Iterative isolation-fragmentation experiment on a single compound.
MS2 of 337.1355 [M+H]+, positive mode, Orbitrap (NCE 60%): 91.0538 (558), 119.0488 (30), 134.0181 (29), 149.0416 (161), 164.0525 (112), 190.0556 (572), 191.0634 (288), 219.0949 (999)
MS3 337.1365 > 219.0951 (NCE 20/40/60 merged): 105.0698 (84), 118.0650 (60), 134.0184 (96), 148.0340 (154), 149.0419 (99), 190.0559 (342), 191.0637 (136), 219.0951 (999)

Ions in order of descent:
C20H21N2OS+ -(C8H6O)-> C12H15N2S+
{"formula": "C20H20N2OS", "smiles": "c1ccccc1CC(=O)N(CC)c1nc(-c2ccc(C)cc2)cs1"}
